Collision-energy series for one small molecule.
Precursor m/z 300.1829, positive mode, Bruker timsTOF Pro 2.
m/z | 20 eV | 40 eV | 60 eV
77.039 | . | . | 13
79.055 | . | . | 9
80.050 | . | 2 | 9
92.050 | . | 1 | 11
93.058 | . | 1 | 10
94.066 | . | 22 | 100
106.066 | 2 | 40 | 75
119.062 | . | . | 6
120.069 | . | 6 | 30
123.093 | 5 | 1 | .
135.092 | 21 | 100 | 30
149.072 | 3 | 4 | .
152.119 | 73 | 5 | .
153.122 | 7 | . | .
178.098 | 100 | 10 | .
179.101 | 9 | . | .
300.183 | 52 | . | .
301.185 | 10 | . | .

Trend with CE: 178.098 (C9H12N3O+) dominant early, 94.066 (C6H8N+) dominant late.
Adduct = [M+H]+
Fragments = 178.098 C9H12N3O+, 152.119 C8H14N3+, 135.092 C8H11N2+, 120.069 C7H8N2+, 106.066 C7H8N+, 94.066 C6H8N+, 93.058 C6H7N+, 92.050 C6H6N+
Formula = C16H21N5O
Smiles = CN(C)c1cccc(CNC(=O)NCCc2cccnc2)n1
